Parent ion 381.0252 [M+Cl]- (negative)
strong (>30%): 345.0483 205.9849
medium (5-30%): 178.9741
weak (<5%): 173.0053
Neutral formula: C15H14N4O2S2. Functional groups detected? urea; benzene ring; thiazole. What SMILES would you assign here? C=CC1OCCC1NC(=O)Nc1nc2ccc3scnc3c2s1. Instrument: Orbitrap ID-X. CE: NCE 15/20/60 merged.
